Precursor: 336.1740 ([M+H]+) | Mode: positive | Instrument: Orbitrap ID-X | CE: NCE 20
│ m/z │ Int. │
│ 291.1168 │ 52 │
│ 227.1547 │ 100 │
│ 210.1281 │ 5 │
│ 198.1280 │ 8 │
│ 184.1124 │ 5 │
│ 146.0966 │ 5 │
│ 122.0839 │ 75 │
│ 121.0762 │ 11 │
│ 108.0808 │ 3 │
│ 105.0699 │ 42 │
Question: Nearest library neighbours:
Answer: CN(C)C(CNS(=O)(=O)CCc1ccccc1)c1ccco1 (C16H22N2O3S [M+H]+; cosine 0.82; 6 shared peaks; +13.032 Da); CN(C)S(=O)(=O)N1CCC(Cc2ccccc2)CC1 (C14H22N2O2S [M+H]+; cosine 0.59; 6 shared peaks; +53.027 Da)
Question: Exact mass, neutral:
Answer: 335.1667
Question: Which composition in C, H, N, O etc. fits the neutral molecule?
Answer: C17H25N3O2S
Question: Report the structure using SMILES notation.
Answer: Cc1cccc(CS(=O)(=O)NCC(c2cccn2C)N(C)C)c1
